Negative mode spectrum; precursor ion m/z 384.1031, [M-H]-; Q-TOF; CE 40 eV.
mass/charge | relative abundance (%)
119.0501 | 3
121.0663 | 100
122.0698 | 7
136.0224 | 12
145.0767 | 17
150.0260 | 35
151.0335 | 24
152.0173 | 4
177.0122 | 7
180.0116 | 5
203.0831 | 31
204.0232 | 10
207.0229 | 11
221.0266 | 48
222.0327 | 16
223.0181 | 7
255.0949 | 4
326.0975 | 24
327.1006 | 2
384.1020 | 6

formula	C19H19N3O4S
fragments	326.0975 C17H16N3O2S-; 207.0229 C9H7N2O2S-; 204.0232 C9H6N3OS-; 177.0122 C8H5N2OS-; 151.0335 C7H7N2S-; 150.0260 C7H6N2S-; 136.0224 C7H6NS-; 121.0663 C8H9O-
smiles	Cc1ccc(OCC(=O)Nc2nc(-c3cc(C(N)=O)oc3C)cs2)cc1C
name	4-{2-[2-(3,4-dimethylphenoxy)acetamido]-1,3-thiazol-4-yl}-5-methylfuran-2-carboxamide
